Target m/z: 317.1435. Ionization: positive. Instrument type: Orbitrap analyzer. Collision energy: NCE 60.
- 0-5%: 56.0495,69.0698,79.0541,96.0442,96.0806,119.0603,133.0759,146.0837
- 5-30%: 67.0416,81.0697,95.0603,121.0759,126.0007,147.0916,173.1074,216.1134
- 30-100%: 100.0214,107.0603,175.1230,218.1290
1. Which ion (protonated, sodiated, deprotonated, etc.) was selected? [M+H]+
2. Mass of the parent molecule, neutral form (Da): 316.1358
3. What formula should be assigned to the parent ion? C16H21N4OS+
4. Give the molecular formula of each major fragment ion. 218.1290 C12H16N3O+, 175.1230 C11H15N2+, 100.0214 C4H6NS+
5. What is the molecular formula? C16H20N4OS
6. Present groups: urea, pyridine, piperidine, thiophene
7. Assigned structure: O=C(NCC1CCN(c2ccccn2)CC1)Nc1cccs1
